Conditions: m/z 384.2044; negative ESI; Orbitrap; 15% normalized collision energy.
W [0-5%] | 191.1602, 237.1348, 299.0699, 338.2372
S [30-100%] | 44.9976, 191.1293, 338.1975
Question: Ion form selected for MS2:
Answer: [M+HCOO]-
Question: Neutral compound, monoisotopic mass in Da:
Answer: 339.2059
Question: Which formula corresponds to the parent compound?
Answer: C19H25N5O
Question: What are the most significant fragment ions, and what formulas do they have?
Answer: 338.1975 C19H24N5O-
Question: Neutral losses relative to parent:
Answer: CH2O2 (formic acid from the adduct) to 338.1975
Question: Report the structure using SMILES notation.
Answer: Cc1cc(NC2CCN(C(=O)Nc3ccc(C)c(C)c3)CC2)ncn1
